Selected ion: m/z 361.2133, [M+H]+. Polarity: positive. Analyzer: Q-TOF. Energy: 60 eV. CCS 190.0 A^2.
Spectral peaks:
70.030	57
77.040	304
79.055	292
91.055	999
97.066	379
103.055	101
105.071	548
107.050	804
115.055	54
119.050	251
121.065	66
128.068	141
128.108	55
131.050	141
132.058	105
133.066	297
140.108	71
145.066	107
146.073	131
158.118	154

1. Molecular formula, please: C20H28N2O4
2. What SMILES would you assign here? C1CC2(CCO1)CN(C(=O)NCc1ccccc1OCC1CC1)CCO2
